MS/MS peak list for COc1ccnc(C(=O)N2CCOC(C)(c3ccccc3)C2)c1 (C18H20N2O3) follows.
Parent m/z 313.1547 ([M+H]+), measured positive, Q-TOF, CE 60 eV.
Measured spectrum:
#Product m/z	rel_int	ion
108.0448	100	C6H6NO+
115.0545	27	C9H7+
93.0213	24	C5H3NO+
91.0547	20	C7H7+
117.0632	13
144.0811	12	C10H10N+
130.0654	12	C9H8N+
128.0624	10	C10H8+
135.0556	8	C7H7N2O+
131.0729	8	C9H9N+
78.0344	7	C5H4N+
149.0351	5	C7H5N2O2+
146.0967	4	C10H12N+
126.0557	3	C6H8NO2+
105.0702	3	C8H9+
127.0550	3	C10H7+
76.0188	2	C5H2N+
